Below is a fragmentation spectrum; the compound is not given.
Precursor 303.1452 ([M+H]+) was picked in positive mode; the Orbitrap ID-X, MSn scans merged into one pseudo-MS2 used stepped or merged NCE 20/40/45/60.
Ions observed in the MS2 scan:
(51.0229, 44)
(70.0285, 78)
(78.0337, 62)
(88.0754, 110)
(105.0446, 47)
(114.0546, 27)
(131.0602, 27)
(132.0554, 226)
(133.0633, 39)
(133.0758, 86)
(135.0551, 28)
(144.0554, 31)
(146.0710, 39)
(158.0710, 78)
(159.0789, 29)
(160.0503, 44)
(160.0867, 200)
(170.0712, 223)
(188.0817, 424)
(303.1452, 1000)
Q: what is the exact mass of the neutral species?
302.1379
Ion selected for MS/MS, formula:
C15H19N4O3+
What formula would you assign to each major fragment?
188.0817 C10H10N3O+, 170.0712 C10H8N3+, 160.0867 C9H10N3+, 132.0554 C7H6N3+, 88.0754 C4H10NO+
m/z 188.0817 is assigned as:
C10H10N3O+
Which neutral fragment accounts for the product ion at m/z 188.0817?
C5H9NO2
Composition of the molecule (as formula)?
C15H18N4O3
double_bond_equivalents:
9
Please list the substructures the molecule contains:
amide, nitrile, pyridine, morpholine
Tentative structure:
N#Cc1ccncc1N1CCOC(C(=O)N2CCOCC2)C1
